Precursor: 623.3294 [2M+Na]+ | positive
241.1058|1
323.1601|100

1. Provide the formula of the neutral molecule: C15H20N6O
2. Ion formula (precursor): C30H40N12NaO2+
3. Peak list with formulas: 323.1601 C15H20N6NaO+
4. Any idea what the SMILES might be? Cc1cnn(CCC(=O)N2CCN(c3ncccn3)CC2)c1
5. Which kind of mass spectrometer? Bruker timsTOF Pro 2
6. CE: 20/40/60 eV combined
7. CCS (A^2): 252.8
